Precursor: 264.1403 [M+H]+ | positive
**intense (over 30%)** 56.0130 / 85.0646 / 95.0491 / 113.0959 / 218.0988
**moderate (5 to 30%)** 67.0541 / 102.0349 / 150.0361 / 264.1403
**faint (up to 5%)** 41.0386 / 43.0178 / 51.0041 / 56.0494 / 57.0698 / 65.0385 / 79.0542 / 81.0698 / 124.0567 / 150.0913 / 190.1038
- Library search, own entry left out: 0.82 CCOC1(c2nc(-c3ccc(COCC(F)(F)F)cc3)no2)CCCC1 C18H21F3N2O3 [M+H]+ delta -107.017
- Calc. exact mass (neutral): 263.1333
- Possible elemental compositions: C8H18FN7S (+0.7 ppm), C12H19F2NO3 (-1.1 ppm), C15H18FNO2 (+3.3 ppm)
- MolecularFormula: C12H19F2NO3
- Identify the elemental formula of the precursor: C12H20F2NO3+
- What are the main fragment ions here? 218.0988 C10H14F2NO2+; 113.0959 C7H13O+; 95.0491 C6H7O+; 85.0646 C5H9O+; 56.0130 C2H2NO+
- Functional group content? amide
- Report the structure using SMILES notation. C(F)(F)OC1CN(C(=O)C2(OCC)CCCC2)C1
- Instrument: Orbitrap ID-X, MSn scans merged into one pseudo-MS2
- Energy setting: merged NCE 15/20/40/60
